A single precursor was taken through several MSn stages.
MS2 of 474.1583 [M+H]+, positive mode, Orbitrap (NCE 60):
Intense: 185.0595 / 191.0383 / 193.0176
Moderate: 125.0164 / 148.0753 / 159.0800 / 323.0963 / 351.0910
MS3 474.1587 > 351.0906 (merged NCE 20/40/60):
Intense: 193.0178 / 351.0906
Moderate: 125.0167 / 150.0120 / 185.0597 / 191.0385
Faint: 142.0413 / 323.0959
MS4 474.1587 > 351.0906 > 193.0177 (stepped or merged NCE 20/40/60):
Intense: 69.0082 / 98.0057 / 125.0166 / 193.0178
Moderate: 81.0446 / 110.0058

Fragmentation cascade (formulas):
C25H24N5O3S+ -(C7H9NO)-> C18H15N4O2S+
Which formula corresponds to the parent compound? C25H23N5O3S
Structure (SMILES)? COc1ccc(NC(=O)C2=C(C)Nc3nc(-c4cccs4)nn3C2c2ccccc2OC)cc1
